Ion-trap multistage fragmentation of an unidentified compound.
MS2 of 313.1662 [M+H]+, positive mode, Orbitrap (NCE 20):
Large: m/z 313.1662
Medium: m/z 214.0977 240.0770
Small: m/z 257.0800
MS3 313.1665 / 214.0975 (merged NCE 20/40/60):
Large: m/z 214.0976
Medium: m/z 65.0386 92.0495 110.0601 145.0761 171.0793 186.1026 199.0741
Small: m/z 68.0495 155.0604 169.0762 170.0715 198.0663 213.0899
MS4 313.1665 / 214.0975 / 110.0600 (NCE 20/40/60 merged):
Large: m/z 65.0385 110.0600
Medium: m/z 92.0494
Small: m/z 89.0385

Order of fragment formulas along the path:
C17H21N4O2+, minus C5H9NO gives C12H12N3O+
- State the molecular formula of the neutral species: C17H20N4O2
- Structure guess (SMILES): CCC(C)NC(=O)c1cc2c(=O)n3cccc(C)c3nc2n1C
